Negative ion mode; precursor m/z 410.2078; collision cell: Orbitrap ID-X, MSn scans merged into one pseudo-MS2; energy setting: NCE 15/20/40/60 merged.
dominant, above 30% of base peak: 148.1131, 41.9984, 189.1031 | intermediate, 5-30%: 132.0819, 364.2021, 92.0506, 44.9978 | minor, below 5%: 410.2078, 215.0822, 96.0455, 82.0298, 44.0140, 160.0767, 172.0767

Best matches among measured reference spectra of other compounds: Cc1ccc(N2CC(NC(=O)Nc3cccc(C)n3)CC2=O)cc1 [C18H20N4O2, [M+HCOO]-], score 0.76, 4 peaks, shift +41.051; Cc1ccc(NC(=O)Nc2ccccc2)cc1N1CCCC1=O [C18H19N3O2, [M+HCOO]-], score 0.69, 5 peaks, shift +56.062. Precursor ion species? [M+HCOO]-. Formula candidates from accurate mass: C22H27N3O2 (-2.0 ppm), C15H32N3O5P (+4.5 ppm), C16H33Cl2N5 (-4.7 ppm); 18 CHNOPSFCl formulas within 5 ppm. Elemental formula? C22H27N3O2. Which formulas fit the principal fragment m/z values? 364.2021 C22H26N3O2-, 189.1031 C11H13N2O-, 148.1131 C10H14N-, 132.0819 C9H10N-, 92.0506 C6H6N-, 41.9984 CNO-. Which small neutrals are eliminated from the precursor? CH2O2 (formic acid from the adduct) to 364.2021. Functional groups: lactam, urea, benzene ring. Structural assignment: CC(C)(C)c1ccc(NC(=O)NCC2CC(=O)N(c3ccccc3)C2)cc1.
